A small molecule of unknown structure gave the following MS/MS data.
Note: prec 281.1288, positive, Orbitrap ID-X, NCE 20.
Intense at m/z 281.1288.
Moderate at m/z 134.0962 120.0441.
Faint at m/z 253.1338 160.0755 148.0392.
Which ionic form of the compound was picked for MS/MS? [M+H]+
Monoisotopic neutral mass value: 280.1212
Precursor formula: C17H17N2O2+
Major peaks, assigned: 134.0962 C9H12N+; 120.0441 C7H6NO+
Formula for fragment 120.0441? C7H6NO+
To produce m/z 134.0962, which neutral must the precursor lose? C8H5NO2
Molecular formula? C17H16N2O2
What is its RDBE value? 11
Which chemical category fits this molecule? Benzodiazepines / 1,4-benzodiazepines
Present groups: lactam, benzene ring
Can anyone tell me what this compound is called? cyclopeptine
Predicted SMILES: CN1C(=O)c2ccccc2NC(=O)C1Cc1ccccc1
